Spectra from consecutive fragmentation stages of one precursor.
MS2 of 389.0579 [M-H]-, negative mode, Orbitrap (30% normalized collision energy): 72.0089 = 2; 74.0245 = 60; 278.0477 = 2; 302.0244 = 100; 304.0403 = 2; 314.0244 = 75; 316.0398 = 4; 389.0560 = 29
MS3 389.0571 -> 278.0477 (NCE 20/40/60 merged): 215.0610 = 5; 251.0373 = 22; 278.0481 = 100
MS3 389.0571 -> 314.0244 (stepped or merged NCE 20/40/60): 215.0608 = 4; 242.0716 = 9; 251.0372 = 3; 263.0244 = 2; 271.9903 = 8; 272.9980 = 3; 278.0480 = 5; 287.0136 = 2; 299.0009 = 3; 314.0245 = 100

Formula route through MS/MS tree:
C18H15Cl2N4O2- -(C2H5NO2)-> C16H10Cl2N3-
Q: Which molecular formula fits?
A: C18H16Cl2N4O2
Q: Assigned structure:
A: Nc1ccc(-c2cc(Cl)c(Cl)c3[nH]c4c(c23)CN(C(=O)CO)CC4)cn1
